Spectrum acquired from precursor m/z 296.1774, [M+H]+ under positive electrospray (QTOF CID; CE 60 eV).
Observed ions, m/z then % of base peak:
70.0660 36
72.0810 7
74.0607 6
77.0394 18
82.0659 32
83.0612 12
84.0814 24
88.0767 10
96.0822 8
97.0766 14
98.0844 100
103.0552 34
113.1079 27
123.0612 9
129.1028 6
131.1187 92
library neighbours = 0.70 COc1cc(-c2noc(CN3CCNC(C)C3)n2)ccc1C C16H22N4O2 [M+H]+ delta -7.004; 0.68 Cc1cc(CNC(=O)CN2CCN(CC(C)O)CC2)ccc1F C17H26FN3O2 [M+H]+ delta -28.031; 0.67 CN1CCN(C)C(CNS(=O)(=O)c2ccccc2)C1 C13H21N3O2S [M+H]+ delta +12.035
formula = C15H22FN3O2
precursor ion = C15H23FN3O2+
fragments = 131.1187 C6H15N2O+; 113.1079 C6H13N2+; 98.0844 C5H10N2+; 82.0659 C5H8N+; 70.0660 C4H8N+
smiles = CN1CCN(C(=O)NCCc2ccc(F)cc2)CC1CO
name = N-[2-(4-fluorophenyl)ethyl]-3-(hydroxymethyl)-4-methylpiperazine-1-carboxamide
